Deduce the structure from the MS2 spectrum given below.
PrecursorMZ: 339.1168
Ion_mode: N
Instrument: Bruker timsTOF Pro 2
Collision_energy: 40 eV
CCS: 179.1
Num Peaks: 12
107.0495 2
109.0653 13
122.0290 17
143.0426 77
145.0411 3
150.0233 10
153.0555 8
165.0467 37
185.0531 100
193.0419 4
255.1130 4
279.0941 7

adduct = [M-H]-
neutral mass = 340.1235
precursor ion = C16H17F2N2O4-
fragments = 185.0531 C8H7F2N2O-, 165.0467 C8H6FN2O-, 143.0426 C6H5F2N2-, 122.0290 C6H3FN2-, 109.0653 C7H9O-
formula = C16H18F2N2O4
groups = carboxylic acid; amide; benzene ring; aryl fluoride
smiles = CC(=O)Nc1cc(NC(=O)CC2(C(=O)O)CCCC2)c(F)cc1F
